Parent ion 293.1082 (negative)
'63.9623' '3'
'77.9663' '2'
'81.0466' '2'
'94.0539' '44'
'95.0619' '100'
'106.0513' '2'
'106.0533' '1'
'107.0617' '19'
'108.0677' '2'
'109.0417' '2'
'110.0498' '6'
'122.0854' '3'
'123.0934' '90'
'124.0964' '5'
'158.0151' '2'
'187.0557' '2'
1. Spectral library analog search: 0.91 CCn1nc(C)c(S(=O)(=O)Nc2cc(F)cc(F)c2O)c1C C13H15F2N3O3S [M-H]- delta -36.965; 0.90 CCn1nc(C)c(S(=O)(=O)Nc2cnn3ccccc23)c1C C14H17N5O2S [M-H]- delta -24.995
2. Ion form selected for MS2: [M-H]-
3. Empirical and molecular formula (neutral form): C13H18N4O2S
4. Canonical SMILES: CCn1nc(C)c(S(=O)(=O)Nc2cccnc2C)c1C
5. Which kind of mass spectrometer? Bruker timsTOF Pro 2
6. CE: 60 eV
7. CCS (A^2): 166.5
